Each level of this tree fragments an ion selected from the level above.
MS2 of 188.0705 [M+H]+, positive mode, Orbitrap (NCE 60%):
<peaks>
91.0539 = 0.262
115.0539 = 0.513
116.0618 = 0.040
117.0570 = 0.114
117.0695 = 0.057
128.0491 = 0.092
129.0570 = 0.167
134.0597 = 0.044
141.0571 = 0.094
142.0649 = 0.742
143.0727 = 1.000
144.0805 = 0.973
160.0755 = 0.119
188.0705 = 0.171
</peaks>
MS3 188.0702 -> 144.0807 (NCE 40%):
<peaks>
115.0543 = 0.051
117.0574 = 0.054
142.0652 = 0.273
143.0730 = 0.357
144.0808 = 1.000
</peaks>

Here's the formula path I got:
C11H10NO2+ -(CO2)-> C10H10N+
Q: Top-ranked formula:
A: C11H9NO2
Q: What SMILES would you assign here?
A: Cc1ccc(C(=O)O)c2cccnc12
